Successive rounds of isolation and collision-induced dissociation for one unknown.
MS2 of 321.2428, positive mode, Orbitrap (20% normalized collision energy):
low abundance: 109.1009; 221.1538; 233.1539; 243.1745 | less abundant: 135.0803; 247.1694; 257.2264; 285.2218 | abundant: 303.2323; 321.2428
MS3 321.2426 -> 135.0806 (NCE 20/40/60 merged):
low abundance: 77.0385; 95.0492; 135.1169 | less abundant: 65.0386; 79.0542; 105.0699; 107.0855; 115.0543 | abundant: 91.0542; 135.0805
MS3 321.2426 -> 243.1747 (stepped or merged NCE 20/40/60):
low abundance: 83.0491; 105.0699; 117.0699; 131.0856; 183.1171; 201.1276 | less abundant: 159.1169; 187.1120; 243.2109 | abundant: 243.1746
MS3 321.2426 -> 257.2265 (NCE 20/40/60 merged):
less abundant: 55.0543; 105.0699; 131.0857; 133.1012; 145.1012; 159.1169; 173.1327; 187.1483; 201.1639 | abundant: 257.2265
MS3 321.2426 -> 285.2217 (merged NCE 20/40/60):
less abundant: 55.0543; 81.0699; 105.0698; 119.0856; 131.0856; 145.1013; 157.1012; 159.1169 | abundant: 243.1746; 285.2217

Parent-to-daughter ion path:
C20H33O3+ -(C11H22O2)-> C9H11O+
C20H33O3+ -(C3H10O2)-> C17H23O+
C20H33O3+ -(CH4O3)-> C19H29+
C20H33O3+ -(H4O2)-> C20H29O+
1. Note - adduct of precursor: [M+H]+
2. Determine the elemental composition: C20H32O3
3. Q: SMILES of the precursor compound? CC1=CC(=O)CC2C1(C)CCC(C)C2(C)CCC(C)CC(=O)O
4. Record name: DITERPENE DERIV 329
